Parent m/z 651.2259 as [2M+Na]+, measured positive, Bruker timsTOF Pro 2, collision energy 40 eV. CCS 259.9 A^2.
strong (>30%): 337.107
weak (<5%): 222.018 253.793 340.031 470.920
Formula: C16H15FN4O2
Fragments: 337.107 C16H15FN4NaO2+
